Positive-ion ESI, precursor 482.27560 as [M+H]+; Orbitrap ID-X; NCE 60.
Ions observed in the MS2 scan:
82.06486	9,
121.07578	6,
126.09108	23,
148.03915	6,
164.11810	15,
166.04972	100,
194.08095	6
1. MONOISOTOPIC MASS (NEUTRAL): 481.2689
2. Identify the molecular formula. C26H35N5O4
3. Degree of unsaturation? 12
4. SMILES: c1ccc(N2CCN(C(=O)CC3CCN(C(=O)c4c(C)[nH]c(C(=O)OCC)c4C)CC3)CC2)nc1
